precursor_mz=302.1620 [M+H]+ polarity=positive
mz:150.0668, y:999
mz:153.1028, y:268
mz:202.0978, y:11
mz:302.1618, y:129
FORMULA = C15H19N5O2
SMILES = CCc1ncc(NC(=O)C2CCOC2c2cnn(C)c2)cn1
NAME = (2S,3S)-N-(2-ethylpyrimidin-5-yl)-2-(1-methyl-1H-pyrazol-4-yl)oxolane-3-carboxamide
INSTRUMENT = Bruker timsTOF Pro 2
COLLISION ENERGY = 20 eV
CCS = 176.8
